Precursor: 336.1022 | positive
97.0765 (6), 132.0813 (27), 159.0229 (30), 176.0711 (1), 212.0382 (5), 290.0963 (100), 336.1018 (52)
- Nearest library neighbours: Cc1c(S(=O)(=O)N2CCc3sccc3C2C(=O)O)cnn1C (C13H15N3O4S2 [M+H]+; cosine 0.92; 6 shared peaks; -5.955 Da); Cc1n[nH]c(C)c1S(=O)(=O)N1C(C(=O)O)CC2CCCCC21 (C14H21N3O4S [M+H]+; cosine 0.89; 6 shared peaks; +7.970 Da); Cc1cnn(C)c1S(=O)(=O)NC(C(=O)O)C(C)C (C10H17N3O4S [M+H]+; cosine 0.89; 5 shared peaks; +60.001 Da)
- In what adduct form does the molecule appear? [M+H]+
- Possible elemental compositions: C11H20ClF2NO6 (+0.6 ppm), C13H11F2N7O2 (+2.1 ppm), C15H17N3O4S (+2.8 ppm); 78 CHNOPSFCl formulas within 10 ppm
- What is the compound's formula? C15H17N3O4S
- Can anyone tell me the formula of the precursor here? C15H18N3O4S+
- Fragment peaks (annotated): 290.0963 C14H16N3O2S+; 132.0813 C9H10N+; 97.0765 C5H9N2+
- Parent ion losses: CH2O2 (formic acid (or H2O + CO)) to 290.0963
- Report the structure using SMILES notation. Cc1c(S(=O)(=O)N2CCc3ccccc3C2C(=O)O)cnn1C
- Which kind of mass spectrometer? Bruker timsTOF Pro 2
- Energy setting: 20 eV
